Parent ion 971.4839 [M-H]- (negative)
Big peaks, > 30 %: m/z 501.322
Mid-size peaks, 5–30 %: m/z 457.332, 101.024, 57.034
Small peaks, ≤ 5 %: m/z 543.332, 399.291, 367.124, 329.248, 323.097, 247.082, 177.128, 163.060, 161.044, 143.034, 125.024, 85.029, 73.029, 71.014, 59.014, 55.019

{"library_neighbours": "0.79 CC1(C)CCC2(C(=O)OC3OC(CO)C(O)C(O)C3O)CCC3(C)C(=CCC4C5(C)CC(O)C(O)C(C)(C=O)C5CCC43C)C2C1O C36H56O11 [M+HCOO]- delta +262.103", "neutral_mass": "972.4930", "formula": "C48H76O20", "fragments": "501.322 C30H45O6-, 457.332 C29H45O4-, 161.044 C6H9O5-, 101.024 C4H5O3-, 57.034 C3H5O-", "diagnostic_ions": "59.014 = acetate or sugar cross-ring ion", "smiles": "C=C(C)C1CCC2(C(=O)OC3OC(COC4OC(CO)C(OC5OC(C)C(O)C(O)C5O)C(O)C4O)C(O)C(O)C3O)CCC3(C)C(CC(O)C4C5(C)C(CC(=O)O)OC(C)(C)C5CCC43C)C12", "name": "Isochiisanoside", "main_family": "Araliaceae", "instrument": "Orbitrap ID-X, MSn scans merged into one pseudo-MS2", "collision_energy": "stepped or merged NCE 20/30/40/60"}
